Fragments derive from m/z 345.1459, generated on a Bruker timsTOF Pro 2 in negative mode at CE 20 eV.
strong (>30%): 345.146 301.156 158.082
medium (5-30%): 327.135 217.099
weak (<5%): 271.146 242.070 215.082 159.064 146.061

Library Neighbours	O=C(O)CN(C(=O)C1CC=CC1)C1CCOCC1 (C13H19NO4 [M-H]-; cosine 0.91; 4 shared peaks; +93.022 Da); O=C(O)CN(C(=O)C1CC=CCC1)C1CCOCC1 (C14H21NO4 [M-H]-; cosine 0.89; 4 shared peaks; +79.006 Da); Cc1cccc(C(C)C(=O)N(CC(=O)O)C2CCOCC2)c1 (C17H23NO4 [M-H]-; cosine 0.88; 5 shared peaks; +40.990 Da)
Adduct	[M-H]-
Formula	C18H22N2O5
Smiles	OC(=O)CN(C(=O)C1CC(=O)N(C)c2ccccc21)C1CCOCC1
